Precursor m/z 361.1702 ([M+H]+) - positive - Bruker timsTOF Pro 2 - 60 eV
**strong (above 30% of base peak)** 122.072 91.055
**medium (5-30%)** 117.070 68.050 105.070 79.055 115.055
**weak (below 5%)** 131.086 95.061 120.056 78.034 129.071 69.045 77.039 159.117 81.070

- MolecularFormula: C18H24N4O2S
- Resolved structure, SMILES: C1CCCCC1c1ccc(S(=O)(=O)NC2CCCn3ncnc32)cc1
- What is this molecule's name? 4-cyclohexyl-N-{5H,6H,7H,8H-[1,2,4]triazolo[1,5-a]pyridin-8-yl}benzene-1-sulfonamide
